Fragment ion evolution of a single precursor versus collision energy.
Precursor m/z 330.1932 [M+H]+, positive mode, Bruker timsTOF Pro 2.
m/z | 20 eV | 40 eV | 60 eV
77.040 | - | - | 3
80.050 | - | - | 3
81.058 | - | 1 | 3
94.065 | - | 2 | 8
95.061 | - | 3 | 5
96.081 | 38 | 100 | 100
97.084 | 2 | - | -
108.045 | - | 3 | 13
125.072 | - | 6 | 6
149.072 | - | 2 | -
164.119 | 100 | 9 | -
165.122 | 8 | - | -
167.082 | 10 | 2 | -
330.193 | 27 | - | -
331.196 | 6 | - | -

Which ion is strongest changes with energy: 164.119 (C9H14N3+) at the low end, 96.081 (C6H10N+) at the high end.
- Give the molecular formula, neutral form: C17H23N5O2
- Can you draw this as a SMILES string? CC(=O)NCc1cc(OC2CCN(CCn3cccn3)C2)ccn1
